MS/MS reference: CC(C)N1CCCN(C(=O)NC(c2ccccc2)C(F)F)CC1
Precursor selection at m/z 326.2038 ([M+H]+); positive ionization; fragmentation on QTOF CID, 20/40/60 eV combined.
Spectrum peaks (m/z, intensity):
(86.097, 2) <C5H12N+>
(91.054, 4) <C7H7+>
(99.056, 3) <C4H7N2O+>
(100.112, 3) <C6H14N+>
(101.107, 12) <C5H13N2+>
(115.123, 3) <C6H15N2+>
(141.051, 2) <C8H7F2+>
(141.103, 5) <C7H13N2O+>
(143.155, 100) <C8H19N2+>
(326.204, 6) <C17H26F2N3O+>
